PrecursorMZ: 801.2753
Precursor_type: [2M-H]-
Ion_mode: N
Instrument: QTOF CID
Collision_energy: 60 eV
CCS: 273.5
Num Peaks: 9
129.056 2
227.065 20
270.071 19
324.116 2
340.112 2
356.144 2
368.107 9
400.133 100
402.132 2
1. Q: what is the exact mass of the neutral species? 401.1409
2. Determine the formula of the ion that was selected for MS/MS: C40H45N6O8S2-
3. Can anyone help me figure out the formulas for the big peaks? 270.071 C14H12N3OS-, 227.065 C13H11N2S-
4. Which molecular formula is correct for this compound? C20H23N3O4S
5. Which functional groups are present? carboxylic acid, amide, methoxy, benzene ring, thiophene, pyrazole
6. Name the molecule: 3-({1-benzyl-3-methyl-1H-thieno[2,3-c]pyrazol-5-yl}formamido)-4-methoxy-3-methylbutanoic acid
7. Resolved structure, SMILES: O(C)CC(C)(CC(=O)O)NC(=O)c1cc2c(C)nn(Cc3ccccc3)c2s1
